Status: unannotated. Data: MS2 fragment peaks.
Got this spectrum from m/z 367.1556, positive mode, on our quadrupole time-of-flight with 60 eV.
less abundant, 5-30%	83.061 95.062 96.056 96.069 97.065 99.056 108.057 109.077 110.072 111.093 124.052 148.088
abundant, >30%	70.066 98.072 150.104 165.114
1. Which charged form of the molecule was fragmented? [M+H]+
2. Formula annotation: C15H22N6O3S
3. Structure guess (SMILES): CC(C)c1nc(S(=O)(=O)NC2CCCN(c3ccnn3C)C2=O)c[nH]1
